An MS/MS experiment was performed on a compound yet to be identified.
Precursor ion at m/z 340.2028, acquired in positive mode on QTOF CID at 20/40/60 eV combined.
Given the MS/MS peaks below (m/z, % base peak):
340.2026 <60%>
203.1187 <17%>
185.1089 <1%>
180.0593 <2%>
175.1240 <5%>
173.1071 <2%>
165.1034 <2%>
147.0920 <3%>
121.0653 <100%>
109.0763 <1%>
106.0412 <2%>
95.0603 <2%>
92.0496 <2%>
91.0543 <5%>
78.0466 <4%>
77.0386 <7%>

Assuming [M+H]+, subtracting the adduct gives 340.2028 - 1.0073 = 339.1955 Da for the neutral.
Accurate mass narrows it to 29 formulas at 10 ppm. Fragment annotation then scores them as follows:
C17H26FN3O3 -0.9 ppm, 100%
C20H25N3O2 +2.5 ppm, 100%
C15H26ClN7 +5.0 ppm, 99%
C13H22FN9O +7.0 ppm, 99%
C17H29N3O2S -7.4 ppm, 99%
C17H26FN3O3 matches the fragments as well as C20H25N3O2; still, the formula is C20H25N3O2 (+2.5 ppm, RDBE 10).
Fragment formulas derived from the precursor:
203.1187 C12H15N2O+, loss of C8H11NO
175.1240 C11H15N2+, loss of C9H11NO2
121.0653 C8H9O+, loss of C12H17N3O; methoxybenzyl
91.0543 C7H7+, loss of C13H19N3O2; benzyl/tropylium
78.0466 C6H6+, loss of C14H20N3O2
77.0386 C6H5+, loss of C14H21N3O2; phenyl
The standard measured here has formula C20H25N3O2 and structure COc1ccc(CNC(=O)C2CCN(c3cccc(C)n3)CC2)cc1.
